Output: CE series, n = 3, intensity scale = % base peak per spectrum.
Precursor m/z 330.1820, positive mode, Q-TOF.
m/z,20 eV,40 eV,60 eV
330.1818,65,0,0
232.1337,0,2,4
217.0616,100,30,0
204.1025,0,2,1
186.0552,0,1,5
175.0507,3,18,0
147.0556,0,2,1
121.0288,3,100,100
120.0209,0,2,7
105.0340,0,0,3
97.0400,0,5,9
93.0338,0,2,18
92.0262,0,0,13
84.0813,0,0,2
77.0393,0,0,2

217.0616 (C11H9N2O3+) is most intense at low collision energy but is overtaken by 121.0288 (C7H5O2+) at high collision energy.
Precursor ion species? [M+H]+. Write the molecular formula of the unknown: C18H23N3O3. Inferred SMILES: CCC1CCCN(C(=O)c2ccccc2OCc2noc(C)n2)C1.
